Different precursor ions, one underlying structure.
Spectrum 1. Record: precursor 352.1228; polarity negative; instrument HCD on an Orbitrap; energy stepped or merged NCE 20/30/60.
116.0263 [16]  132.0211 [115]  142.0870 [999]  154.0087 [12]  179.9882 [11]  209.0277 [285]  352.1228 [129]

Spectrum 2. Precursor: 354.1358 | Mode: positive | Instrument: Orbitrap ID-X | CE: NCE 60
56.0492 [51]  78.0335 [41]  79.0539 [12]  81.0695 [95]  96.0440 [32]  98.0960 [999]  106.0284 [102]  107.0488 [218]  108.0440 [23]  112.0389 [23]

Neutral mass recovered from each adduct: 353.1301 from 352.1228 as [M-H]-; 353.1285 from 354.1358 as [M+H]+.
Question: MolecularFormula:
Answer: C17H23NO5S
Question: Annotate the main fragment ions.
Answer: from the [M+H]+ precursor, 107.0488 C7H7O+, 98.0960 C6H12N+, 96.0440 C5H6NO+, 81.0695 C6H9+, 56.0492 C3H6N+
Question: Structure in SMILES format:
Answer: c1cc(CC(=O)NC2(C(=O)O)CCCCC2)ccc1S(=O)(=O)CC
